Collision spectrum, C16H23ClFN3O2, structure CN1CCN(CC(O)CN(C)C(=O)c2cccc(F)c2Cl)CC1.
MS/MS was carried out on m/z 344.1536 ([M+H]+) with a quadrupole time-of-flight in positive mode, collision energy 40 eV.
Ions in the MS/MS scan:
ABUNDANT (> 30 %):
156.9856 [C7H3ClFO+]
LESS ABUNDANT (5–30 %):
70.0653 [C4H8N+]	97.0761 [C5H9N2+]	139.1236 [C8H15N2+]	200.0276 [C9H8ClFNO+]	244.0542 [C11H12ClFNO2+]
LOW ABUNDANCE (≤ 5 %):
82.0650 [C5H8N+]	96.0808 [C6H10N+]	113.1076 [C6H13N2+]	124.1002 [C7H12N2+]
